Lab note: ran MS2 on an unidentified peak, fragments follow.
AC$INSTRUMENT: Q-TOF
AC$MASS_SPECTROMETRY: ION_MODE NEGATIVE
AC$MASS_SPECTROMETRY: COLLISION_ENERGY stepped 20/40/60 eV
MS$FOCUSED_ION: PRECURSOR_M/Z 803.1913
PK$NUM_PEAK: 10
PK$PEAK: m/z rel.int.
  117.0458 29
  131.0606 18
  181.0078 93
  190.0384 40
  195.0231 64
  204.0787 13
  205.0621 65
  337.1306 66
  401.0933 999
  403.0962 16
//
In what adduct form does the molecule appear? [2M-H]-
Elemental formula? C18H18N4O5S
Unsaturation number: 12
Annotated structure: COc1ccc(NC(C)=O)cc1NC(=O)CN1C=Nc2ccccc2S1(=O)=O
